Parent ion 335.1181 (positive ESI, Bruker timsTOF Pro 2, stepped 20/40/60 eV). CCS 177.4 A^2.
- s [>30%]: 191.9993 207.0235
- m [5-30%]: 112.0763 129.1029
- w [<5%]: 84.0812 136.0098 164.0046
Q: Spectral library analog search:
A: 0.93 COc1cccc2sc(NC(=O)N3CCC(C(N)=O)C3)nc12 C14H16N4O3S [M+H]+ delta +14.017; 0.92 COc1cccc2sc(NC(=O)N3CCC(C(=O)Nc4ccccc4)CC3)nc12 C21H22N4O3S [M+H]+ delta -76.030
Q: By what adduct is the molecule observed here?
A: [M+H]+
Q: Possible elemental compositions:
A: C15H16ClFN6 (-0.2 ppm), C15H18N4O3S (+2.6 ppm), C11H23FO8S (+3.2 ppm), C17H16F2N2O3 (-6.2 ppm), C16H19N2O4P (+7.7 ppm); 79 CHNOPSFCl formulas within 10 ppm
Q: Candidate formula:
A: C15H18N4O3S
Q: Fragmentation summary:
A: 207.0235 C9H7N2O2S+; 191.9993 C8H4N2O2S+; 129.1029 C6H13N2O+
Q: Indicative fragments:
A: 84.0812 = tetrahydropyridinium (piperidine type)
Q: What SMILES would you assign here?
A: COc1cccc2sc(NC(=O)N3CCC(C(N)=O)CC3)nc12
